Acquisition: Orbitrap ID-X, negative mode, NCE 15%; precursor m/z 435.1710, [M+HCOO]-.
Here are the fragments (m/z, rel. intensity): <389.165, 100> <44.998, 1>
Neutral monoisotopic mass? 390.1726. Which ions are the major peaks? 389.165 C19H25N4O3S-. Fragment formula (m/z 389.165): C19H25N4O3S-. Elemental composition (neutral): C19H26N4O3S. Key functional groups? amide, sulfonamide, benzene ring, piperidine, pyrazole. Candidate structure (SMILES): CCNS(=O)(=O)c1ccc(C)c(C(=O)N2CCCCC2c2ccnn2C)c1.
